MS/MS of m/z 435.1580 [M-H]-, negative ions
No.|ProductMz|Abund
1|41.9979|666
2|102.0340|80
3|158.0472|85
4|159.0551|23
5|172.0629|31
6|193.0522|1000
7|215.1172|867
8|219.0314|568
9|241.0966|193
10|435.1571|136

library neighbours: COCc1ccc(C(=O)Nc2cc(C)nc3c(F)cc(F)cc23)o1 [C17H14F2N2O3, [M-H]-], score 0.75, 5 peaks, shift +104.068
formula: C24H25ClN4O2
class: Diazanaphthalenes / Benzodiazines
groups: amide; benzene ring; indole; aryl chloride
smiles: CC(C)Cn1nc(CC(=O)NCCc2c[nH]c3ccc(Cl)cc23)c2ccccc2c1=O
instrument: Orbitrap ID-X
collision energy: NCE 30%
